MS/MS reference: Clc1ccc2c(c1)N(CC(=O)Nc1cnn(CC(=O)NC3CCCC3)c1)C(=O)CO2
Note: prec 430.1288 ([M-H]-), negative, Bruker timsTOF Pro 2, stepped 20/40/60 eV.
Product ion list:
+++, above 30% of base peak: 430.130
++, 5-30%: 151.991, 154.006, 168.022, 179.986, 182.001, 194.001, 196.017, 221.997, 233.104
+, below 5%: 150.011, 166.006, 372.125, 402.134
Collision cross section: 198.5
